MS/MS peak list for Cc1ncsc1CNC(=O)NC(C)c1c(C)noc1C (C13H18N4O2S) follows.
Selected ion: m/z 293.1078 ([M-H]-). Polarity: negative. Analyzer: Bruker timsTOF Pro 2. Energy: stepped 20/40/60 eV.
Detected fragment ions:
tall (30-100%): 127.034 [C5H7N2S-],170.040 [C6H8N3OS-] | medium (5-30%): 98.008 [C4H4NS-],127.039,133.038,170.035,194.091,293.108 [C13H17N4O2S-] | short (0-5%): 70.997
CCS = 170.8
